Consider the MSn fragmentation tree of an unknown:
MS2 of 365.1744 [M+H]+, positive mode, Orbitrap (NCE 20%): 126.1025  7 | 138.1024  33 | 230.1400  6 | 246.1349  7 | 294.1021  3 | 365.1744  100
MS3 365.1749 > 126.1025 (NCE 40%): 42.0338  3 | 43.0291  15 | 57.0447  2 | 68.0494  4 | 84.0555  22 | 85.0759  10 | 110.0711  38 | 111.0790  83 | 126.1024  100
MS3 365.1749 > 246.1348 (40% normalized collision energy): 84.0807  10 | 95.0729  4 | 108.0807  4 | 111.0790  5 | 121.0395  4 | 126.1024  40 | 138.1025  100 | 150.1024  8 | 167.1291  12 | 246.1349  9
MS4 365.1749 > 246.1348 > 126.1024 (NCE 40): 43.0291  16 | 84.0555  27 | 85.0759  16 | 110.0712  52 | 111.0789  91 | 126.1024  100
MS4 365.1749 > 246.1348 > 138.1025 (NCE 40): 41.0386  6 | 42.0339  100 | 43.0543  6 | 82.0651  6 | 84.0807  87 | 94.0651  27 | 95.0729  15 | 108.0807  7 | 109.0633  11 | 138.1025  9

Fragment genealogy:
C16H25N6O2S+ -(C10H13N3O2S)-> C6H12N3+
{"formula": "C16H24N6O2S", "smiles": "CC(C)c1nnc(CNc2ccc(S(=O)(=O)N3CCCC3)cn2)n1C"}
